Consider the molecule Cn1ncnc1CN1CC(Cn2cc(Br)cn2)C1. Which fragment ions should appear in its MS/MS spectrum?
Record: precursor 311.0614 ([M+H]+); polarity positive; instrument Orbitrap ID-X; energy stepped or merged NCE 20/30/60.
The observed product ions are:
big peaks, > 30 %: 228.013 [C8H11BrN3+], 311.061 [C11H16BrN6+]. mid-size peaks, 5–30 %: 55.054 [C4H7+], 82.065 [C5H8N+], 96.055 [C4H6N3+], 158.955 [C4H4BrN2+], 198.986 [C7H8BrN2+]. small peaks, ≤ 5 %: 42.034 [C2H4N+], 80.049 [C5H6N+], 84.055 [C3H6N3+], 114.066, 125.082 [C5H9N4+], 145.947 [C3H3BrN2+], 171.963 [C5H5BrN2+], 184.971 [C6H6BrN2+], 199.994 [C7H9BrN2+].
